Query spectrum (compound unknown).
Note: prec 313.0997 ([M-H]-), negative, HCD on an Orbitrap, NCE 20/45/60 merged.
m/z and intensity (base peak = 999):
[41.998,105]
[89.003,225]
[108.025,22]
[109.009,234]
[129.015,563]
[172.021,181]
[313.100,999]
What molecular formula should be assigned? C14H16F2N2O4. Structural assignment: O=C(NCCC(=O)N1CCOCC1)c1c(F)ccc(O)c1F.
